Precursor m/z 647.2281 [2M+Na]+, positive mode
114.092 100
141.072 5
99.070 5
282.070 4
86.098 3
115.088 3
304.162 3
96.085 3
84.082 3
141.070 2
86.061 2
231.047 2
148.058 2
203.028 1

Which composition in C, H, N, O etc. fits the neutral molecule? C14H15F3N4O
Best-matching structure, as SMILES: C(F)(F)(F)c1ccc(-n2ncc(C(=O)NC)c2C(C)C)nc1
Instrument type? Bruker timsTOF Pro 2
Which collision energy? 60 eV
CCS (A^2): 243.2
